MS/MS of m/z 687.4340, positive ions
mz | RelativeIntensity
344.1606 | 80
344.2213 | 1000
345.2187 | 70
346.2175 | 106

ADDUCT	[2M+H]+
NEUTRAL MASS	343.2121
FORMULA	C17H25N7O
PRECURSOR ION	C34H51N14O2+
FRAGMENTS	344.2213 C17H26N7O+
INSTRUMENT	Bruker timsTOF Pro 2
COLLISION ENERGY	20 eV
CCS	259.5
